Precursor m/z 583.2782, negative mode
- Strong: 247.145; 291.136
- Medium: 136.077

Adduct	[2M-H]-
Neutral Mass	292.1423
Formula	C15H20N2O4
Fragments	291.136 C15H19N2O4-, 247.145 C14H19N2O2-, 136.077 C8H10NO-
Smiles	CC(C)c1cc(C(=O)N2CC(C)C(C(=O)O)C2)cc(O)n1
Instrument	Bruker timsTOF Pro 2
Collision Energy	20/40/60 eV combined
Ccs	236.8
